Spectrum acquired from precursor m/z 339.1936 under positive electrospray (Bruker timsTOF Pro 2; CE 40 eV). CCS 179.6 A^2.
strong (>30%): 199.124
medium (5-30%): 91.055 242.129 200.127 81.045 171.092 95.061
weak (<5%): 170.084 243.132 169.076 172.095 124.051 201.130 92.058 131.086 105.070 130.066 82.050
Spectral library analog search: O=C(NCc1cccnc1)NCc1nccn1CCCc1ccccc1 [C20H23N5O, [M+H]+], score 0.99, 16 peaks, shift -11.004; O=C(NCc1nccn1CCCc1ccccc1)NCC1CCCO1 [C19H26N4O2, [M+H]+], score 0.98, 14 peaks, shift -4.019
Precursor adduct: [M+H]+
Monoisotopic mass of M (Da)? 338.1855
Formula: C18H22N6O
MS2 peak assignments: 242.129 C14H16N3O+; 199.124 C13H15N2+; 91.055 C7H7+
Structure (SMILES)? O=C(NCc1cc[nH]n1)NCc1nccn1CCCc1ccccc1
